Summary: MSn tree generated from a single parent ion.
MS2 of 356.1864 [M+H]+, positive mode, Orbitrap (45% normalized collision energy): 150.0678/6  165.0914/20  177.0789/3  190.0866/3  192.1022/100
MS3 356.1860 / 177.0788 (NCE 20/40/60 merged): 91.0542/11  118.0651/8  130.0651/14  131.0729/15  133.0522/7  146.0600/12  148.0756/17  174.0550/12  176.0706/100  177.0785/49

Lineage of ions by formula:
C21H26NO4+, minus C11H15O2 gives C10H11NO2+
{"formula": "C21H25NO4", "smiles": "COc1cc2c(cc1OC)C1Cc3ccc(OC)c(OC)c3CN1CC2", "name": "Rotundine"}
